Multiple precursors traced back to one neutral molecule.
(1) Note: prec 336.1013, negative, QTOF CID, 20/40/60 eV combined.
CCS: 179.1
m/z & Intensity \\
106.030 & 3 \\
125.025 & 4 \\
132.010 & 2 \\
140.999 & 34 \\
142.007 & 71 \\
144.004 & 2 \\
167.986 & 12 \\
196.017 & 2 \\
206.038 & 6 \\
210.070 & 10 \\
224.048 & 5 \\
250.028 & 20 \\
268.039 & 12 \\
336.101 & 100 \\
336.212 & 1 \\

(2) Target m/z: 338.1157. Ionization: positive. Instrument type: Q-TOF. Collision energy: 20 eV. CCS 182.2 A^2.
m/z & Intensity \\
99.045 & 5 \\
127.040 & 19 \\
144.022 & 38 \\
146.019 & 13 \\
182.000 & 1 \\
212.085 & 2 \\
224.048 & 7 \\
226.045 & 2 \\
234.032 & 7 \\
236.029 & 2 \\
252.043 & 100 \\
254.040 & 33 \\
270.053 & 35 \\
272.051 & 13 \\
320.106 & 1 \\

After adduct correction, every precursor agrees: 337.1086 from 336.1013 as [M-H]-, 337.1084 from 338.1157 as [M+H]+.
Proposed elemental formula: C17H20ClNO4. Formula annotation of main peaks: from the [M-H]- precursor, 268.039 C12H11ClNO4-; 250.028 C12H9ClNO3-; 210.070 C11H13ClNO-; 167.986 C7H3ClNO2-; 142.007 C6H5ClNO-. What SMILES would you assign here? O=C(O)C1CC(C(=O)Nc2cc(Cl)ccc2OC2CCCC2)C1. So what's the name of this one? (1s,3s)-3-{[5-chloro-2-(cyclopentyloxy)phenyl]carbamoyl}cyclobutane-1-carboxylic acid.
